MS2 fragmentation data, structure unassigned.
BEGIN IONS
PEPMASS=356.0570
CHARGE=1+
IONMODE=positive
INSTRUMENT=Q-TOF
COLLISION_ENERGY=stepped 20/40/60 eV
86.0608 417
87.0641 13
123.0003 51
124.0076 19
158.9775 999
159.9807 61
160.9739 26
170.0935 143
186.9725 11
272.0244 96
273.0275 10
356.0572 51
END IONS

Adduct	[M+H]+
Neutral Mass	355.0490
Precursor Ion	C15H16Cl2N3O3+
Fragments	272.0244 C12H12Cl2NO2+; 170.0935 C7H12N3O2+; 158.9775 C7H5Cl2+; 123.0003 C7H4Cl+; 86.0608 C4H8NO+
Formula	C15H15Cl2N3O3
Rdbe	9
Groups	amide, benzene ring, morpholine, aryl chloride
Smiles	Cc1noc(C2COCCN2C(=O)Cc2c(Cl)cccc2Cl)n1
